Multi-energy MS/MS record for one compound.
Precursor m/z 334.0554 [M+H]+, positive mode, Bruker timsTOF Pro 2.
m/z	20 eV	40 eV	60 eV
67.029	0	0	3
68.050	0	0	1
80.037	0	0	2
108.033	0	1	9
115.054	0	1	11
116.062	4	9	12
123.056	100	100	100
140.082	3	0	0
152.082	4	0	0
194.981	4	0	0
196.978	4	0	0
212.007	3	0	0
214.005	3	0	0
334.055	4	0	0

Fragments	123.056 C6H7N2O+; 116.062 C9H8+; 115.054 C9H7+
Formula	C15H16BrN3O
Smiles	CCc1cc(C(=O)NC2CC2c2cccc(Br)c2)[nH]n1
